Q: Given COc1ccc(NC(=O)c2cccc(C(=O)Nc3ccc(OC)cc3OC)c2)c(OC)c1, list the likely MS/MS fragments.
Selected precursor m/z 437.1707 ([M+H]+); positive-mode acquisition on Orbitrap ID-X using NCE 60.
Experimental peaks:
MZ = 104.025 height = 5; MZ = 185.047 height = 3; MZ = 200.071 height = 50; MZ = 215.058 height = 9; MZ = 225.055 height = 3; MZ = 225.079 height = 3; MZ = 230.081 height = 100; MZ = 241.073 height = 8.
